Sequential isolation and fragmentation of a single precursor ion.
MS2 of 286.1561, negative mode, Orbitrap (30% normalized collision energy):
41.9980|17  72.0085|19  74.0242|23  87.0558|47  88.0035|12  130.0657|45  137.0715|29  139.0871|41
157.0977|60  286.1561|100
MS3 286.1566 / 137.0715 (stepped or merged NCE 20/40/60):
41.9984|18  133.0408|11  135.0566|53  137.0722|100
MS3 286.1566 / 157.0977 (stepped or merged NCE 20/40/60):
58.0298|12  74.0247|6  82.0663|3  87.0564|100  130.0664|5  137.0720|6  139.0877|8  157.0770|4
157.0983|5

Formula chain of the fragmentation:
C16H20N3O2-, minus C9H11NO gives C7H9N2O-
C16H20N3O2-, minus C9H7N gives C7H13N2O2-
adduct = [M-H]-
formula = C16H21N3O2
smiles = NC(Cc1c[nH]c2ccccc12)C(=O)N1CCCC(O)C1
